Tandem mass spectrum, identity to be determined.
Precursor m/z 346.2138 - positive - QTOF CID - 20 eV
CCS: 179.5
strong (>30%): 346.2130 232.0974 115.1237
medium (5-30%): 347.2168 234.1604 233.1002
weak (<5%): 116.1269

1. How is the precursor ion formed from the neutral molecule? [M+H]+
2. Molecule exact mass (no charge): 345.2052
3. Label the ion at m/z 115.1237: C6H15N2+
4. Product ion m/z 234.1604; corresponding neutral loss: C6H8O2
5. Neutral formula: C19H27N3O3
6. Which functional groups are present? amide; tertiary amine; benzene ring
7. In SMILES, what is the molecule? CN1CCCN(C(=O)c2ccccc2NC(=O)C2CCOCC2)CC1
8. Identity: N-[2-(4-methyl-1,4-diazepane-1-carbonyl)phenyl]oxane-4-carboxamide
